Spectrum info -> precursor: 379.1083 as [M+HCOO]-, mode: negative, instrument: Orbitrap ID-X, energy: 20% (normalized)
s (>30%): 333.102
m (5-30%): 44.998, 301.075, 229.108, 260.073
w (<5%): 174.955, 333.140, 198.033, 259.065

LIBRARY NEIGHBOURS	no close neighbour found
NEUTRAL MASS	334.1100
FORMULA	C15H18N4O3S
SMILES	COC(=O)CSc1nnc(CNC(=O)c2cccc(C)c2)n1C
